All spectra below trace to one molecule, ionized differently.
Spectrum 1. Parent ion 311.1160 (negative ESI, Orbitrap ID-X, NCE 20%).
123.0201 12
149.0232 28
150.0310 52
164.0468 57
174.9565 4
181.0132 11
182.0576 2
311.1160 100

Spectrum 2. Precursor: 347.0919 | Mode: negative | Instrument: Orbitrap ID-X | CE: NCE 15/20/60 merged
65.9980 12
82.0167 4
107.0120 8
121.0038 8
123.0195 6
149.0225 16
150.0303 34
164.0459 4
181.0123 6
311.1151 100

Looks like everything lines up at 312.1233 from 311.1160 as [M-H]-, 312.1225 from 347.0919 as [M+Cl]- neutral.
{"formula": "C16H16N4O3", "fragments": "from the [M-H]- precursor, 164.0468 C7H6N3O2-, 150.0310 C6H4N3O2-, 149.0232 C6H3N3O2-", "name": "N-(2,6-DIMETHYLPHENYL)-2-{3-METHYL-4-OXO-4H,5H-[1,2]OXAZOLO[5,4-D]PYRIMIDIN-5-YL}ACETAMIDE", "smiles": "Cc1cccc(C)c1NC(=O)Cn1cnc2onc(C)c2c1=O"}
